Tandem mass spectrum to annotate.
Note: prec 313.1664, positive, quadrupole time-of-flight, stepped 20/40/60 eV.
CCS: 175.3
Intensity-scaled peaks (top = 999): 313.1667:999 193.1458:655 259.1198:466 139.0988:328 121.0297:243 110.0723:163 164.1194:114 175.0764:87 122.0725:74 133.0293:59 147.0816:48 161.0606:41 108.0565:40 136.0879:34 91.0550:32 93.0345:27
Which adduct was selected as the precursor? [M+H]+
Uncharged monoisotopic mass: 312.1586
Molecular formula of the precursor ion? C17H21N4O2+
For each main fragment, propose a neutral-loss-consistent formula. 259.1198 C13H15N4O2+; 139.0988 C6H11N4+; 121.0297 C7H5O2+
What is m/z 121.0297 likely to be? C7H5O2+
Single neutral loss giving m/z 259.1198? C4H6
Which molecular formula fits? C17H20N4O2
In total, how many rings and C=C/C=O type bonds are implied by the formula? 10
Functional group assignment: amide; benzene ring
Enter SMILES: O=C(NCc1nncn1C1CC1)c1ccccc1OCC1CC1
